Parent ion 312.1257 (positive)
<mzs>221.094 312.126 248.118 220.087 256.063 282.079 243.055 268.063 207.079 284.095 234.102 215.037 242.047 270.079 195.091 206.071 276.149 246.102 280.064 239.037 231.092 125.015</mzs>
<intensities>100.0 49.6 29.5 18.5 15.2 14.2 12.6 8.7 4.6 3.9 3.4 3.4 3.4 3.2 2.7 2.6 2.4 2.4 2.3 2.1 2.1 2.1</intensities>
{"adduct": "[M+H]+", "candidate_formulas": "C12H19F2NO6 (+1.2 ppm), C18H18ClN3 (-1.6 ppm), C15H21NO4S (-2.3 ppm), C8H18FN7O3S (+2.7 ppm), C19H13N5 (+4.3 ppm); 17 CHNOPSFCl formulas within 5 ppm", "formula": "C18H18ClN3", "fragments": "282.079 C16H13ClN3+, 268.063 C15H11ClN3+, 256.063 C14H11ClN3+, 248.118 C16H14N3+, 243.055 C13H10ClN3+, 221.094 C14H11N3+, 220.087 C14H10N3+, 207.079 C13H9N3+", "groups": "nitrile, benzene ring, pyridine, aryl chloride", "smiles": "CCC1CCc2nc(N)c(C#N)c(-c3ccccc3Cl)c2C1", "instrument": "Orbitrap ID-X", "collision_energy": "NCE 60"}
